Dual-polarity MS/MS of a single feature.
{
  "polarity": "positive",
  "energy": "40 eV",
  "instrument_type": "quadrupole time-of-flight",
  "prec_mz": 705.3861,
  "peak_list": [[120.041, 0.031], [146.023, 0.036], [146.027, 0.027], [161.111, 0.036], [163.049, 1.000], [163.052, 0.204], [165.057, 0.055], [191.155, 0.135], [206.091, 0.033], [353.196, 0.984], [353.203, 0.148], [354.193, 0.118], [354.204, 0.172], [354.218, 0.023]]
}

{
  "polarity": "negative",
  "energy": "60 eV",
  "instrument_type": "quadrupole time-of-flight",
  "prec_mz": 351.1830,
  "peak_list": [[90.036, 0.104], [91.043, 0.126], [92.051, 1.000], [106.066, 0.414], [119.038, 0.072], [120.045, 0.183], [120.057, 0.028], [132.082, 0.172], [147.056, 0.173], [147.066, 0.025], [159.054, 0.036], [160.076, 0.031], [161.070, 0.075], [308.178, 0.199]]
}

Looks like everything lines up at 352.1894 from 705.3861 as [2M+H]+; 352.1903 from 351.1830 as [M-H]- neutral.
Which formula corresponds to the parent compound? C20H24N4O2. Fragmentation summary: from the [M-H]- precursor, 308.178 C19H22N3O-; 147.056 C8H7N2O-; 120.045 C7H6NO-; 106.066 C7H8N-; 92.051 C6H6N-. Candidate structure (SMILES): Cc1cccc(N2CCN(C(=O)c3ccc(NC(N)=O)cc3)CC2C)c1. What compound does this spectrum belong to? {4-[3-methyl-4-(3-methylphenyl)piperazine-1-carbonyl]phenyl}urea.
